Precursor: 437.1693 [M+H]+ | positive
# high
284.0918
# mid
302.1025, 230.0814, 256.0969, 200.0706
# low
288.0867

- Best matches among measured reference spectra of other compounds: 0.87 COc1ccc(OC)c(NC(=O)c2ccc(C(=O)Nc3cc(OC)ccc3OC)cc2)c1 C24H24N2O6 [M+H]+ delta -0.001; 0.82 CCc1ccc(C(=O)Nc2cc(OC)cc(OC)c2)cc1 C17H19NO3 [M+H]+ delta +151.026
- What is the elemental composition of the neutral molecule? C24H24N2O6
- Give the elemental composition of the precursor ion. C24H25N2O6+
- Can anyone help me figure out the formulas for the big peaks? 284.0918 C16H14NO4+, 256.0969 C15H14NO3+
- Unsaturation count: 14
- Structure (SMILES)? COc1cc(OC)ccc1NC(=O)c1cccc(C(=O)Nc2ccc(OC)cc2OC)c1
- Which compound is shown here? N~1~,N~3~-bis(2,4-dimethoxyphenyl)isophthalamide
- MS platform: Orbitrap ID-X
- Which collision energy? NCE 30
